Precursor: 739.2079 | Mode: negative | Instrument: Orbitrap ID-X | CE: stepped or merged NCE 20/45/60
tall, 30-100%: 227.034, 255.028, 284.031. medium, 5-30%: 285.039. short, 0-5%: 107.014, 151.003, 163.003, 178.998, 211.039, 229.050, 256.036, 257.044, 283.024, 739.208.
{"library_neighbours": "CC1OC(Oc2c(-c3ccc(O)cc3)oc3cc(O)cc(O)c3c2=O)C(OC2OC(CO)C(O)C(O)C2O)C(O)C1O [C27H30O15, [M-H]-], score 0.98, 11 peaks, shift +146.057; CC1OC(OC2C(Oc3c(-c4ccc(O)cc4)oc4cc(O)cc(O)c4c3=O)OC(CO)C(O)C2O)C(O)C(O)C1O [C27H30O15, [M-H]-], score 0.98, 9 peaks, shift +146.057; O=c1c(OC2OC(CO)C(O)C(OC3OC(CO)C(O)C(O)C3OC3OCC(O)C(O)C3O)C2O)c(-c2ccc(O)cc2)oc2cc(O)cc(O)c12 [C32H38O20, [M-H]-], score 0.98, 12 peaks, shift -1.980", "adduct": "[M-H]-", "neutral_mass": "740.2164", "formula": "C33H40O19", "fragments": "285.039 C15H9O6-, 284.031 C15H8O6-, 256.036 C14H8O5-, 255.028 C14H7O5-, 151.003 C7H3O4-", "name": "Clitorin", "smiles": "CC1OC(OCC2OC(Oc3c(-c4ccc(O)cc4)oc4cc(O)cc(O)c4c3=O)C(OC3OC(C)C(O)C(O)C3O)C(O)C2O)C(O)C(O)C1O"}
